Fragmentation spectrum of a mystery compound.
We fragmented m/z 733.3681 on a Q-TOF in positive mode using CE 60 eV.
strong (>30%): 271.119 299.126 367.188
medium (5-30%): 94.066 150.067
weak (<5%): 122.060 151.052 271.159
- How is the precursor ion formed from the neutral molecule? [2M+H]+
- What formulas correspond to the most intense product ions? 367.188 C19H23N6O2+, 299.126 C14H15N6O2+, 150.067 C7H8N3O+
- Fragment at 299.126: C14H15N6O2+
- Suggest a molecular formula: C19H22N6O2
- Which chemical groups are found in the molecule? pyridine
- Annotation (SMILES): Cn1ccc(-c2noc(C3CCc4nnn(C5CCCC5)c4C3)n2)cc1=O
